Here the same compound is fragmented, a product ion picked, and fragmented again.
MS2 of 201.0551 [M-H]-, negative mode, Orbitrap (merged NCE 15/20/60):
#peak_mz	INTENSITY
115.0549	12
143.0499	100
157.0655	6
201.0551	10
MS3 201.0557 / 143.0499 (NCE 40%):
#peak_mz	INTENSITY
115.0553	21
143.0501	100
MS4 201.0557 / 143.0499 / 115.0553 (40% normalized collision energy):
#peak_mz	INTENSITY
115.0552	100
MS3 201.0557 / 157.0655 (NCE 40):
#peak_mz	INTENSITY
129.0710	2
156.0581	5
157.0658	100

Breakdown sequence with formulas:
C12H9O3-, minus C2H2O2 gives C10H7O-, minus CO gives C9H7-
C12H9O3-, minus CO2 gives C11H9O-
Which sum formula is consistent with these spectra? C12H10O3
So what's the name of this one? 2-Naphthoxyacetic acid
Which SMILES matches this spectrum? O=C(O)COc1ccc2ccccc2c1
